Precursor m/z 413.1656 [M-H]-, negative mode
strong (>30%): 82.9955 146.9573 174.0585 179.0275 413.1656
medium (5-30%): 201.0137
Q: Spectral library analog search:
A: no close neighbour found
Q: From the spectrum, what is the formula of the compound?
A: C21H26N4O3S
Q: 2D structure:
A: O=C(CSc1nc(=O)n(Cc2ccncc2)c2c1CCCC2)NCC1CCCO1
Q: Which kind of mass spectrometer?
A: Orbitrap ID-X
Q: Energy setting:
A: stepped or merged NCE 20/45/60
